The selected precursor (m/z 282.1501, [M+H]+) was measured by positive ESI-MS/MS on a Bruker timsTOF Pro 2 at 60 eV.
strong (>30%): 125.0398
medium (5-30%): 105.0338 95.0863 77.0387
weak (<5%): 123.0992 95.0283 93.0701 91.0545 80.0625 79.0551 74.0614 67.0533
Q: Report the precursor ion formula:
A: C15H21FNO3+
Q: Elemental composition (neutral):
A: C15H20FNO3
Q: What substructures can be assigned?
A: amide; phenol; benzene ring; aryl fluoride
Q: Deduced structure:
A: CC1(C)CC(NC(=O)Cc2ccc(O)c(F)c2)CCO1
Q: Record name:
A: N-(2,2-dimethyloxan-4-yl)-2-(3-fluoro-4-hydroxyphenyl)acetamide
